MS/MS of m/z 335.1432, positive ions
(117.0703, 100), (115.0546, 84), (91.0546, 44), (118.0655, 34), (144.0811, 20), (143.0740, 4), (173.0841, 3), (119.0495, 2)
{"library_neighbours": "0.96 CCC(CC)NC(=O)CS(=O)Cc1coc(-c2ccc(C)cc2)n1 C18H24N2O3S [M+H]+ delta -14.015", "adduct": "[M+H]+", "formula": "C17H22N2O3S", "fragments": "144.0811 C10H10N+, 143.0740 C10H9N+, 118.0655 C8H8N+, 91.0546 C7H7+", "smiles": "N(CC(C)C)C(=O)CS(=O)Cc1coc(-c2ccc(C)cc2)n1", "instrument": "Bruker timsTOF Pro 2", "collision_energy": "60 eV", "ccs": "179.7"}
